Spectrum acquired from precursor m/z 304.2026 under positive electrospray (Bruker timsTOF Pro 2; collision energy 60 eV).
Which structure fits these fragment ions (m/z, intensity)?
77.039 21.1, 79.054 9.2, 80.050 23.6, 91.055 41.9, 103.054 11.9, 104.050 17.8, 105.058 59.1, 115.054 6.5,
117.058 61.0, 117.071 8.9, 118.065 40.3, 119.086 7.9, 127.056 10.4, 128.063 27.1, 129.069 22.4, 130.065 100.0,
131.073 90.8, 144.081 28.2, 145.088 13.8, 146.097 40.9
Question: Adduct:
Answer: [M+H]+
Question: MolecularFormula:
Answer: C17H25N3O2
Question: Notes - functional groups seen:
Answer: amide, alcohol, tertiary amine, pyrrolidine
Question: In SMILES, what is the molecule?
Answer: CN(C)C1CN(C(=O)c2cc(C3CC3)[nH]c2C2CC2)CC1O
